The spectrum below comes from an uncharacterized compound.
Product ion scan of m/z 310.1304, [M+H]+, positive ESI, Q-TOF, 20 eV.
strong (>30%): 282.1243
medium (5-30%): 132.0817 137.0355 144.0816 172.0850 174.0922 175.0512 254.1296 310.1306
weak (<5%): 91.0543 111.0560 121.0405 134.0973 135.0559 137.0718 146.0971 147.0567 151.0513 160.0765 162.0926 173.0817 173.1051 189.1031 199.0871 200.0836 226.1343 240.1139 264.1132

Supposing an [M+H]+ ion, M works out to 310.1304 - 1.0073 = 309.1231 Da.
Even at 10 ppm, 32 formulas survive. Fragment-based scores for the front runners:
C8H17ClFN9O +0.8 ppm, 88%
C16H15N5O2 +1.8 ppm, 100%
C13H16FN5O3 -1.9 ppm, 100%
C14H20N3O3P -3.6 ppm, 99%
C11H16ClN9 +4.5 ppm, 84%
Equal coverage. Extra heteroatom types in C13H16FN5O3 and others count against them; C16H15N5O2 stands (+1.8 ppm, RDBE 12).
Peak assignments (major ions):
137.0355 C6H5N2O2+, loss of C10H11N3
111.0560 C5H7N2O+, loss of C11H9N3O
Explained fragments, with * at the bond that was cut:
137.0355 *C(=O)Nc1ncccc1O
111.0560 *Nc1ncccc1O
Record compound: N-(3-hydroxypyridin-2-yl)-5-methyl-1-(3-methylphenyl)-1H-1,2,3-triazole-4-carboxamide [C16H15N5O2] Cc1cccc(-n2nnc(C(=O)Nc3ncccc3O)c2C)c1
